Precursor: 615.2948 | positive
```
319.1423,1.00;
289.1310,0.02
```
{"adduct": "[2M+Na]+", "formula": "C18H20N2O2", "smiles": "C(=O)(NC1(c2ccccc2)COC1)c1ccc(N(C)C)cc1", "name": "4-(dimethylamino)-N-(3-phenyloxetan-3-yl)benzamide", "instrument": "Bruker timsTOF Pro 2", "collision_energy": "40 eV", "ccs": "270.3"}
